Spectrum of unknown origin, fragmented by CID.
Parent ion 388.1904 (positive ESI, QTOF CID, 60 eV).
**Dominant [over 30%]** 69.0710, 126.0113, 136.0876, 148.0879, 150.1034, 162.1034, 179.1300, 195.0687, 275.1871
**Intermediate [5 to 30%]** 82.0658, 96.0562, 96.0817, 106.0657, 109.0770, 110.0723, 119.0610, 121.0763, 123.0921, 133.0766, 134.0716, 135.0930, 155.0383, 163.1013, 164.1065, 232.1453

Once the [M+H]+ adduct is accounted for, M = 388.1904 - 1.0073 = 387.1831 Da.
77 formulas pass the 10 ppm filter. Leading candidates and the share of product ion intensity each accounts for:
C15H23F2N7O3 +0.2 ppm, 100%
C20H26ClN5O +1.4 ppm, 100%
C19H26N5O2P +1.8 ppm, 100%
The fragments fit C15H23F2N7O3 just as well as C20H26ClN5O, but the true formula is C20H26ClN5O (+1.4 ppm, RDBE 10).
Fragment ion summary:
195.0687 C10H12ClN2+, loss of C10H15N3O
179.1300 C9H15N4+, loss of C11H12ClNO
162.1034 C9H12N3+, loss of C11H15ClN2O
136.0876 C7H10N3+, loss of C13H17ClN2O
126.0113 C6H5ClN+, loss of C14H22N4O
Fragment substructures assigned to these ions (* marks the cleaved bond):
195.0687 *CCCN(C*)Cc1ncccc1Cl
179.1300 *CN1CCCC(c2n[nH]cc2N*)C1
162.1034 *CN1CCCC(c2n[nH]cc2*)C1
126.0113 *Cc1ncccc1Cl
It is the C20H26ClN5O compound drawn as O=C(Nc1c[nH]nc1C1CCCN(Cc2ncccc2Cl)C1)C1CCCC1.
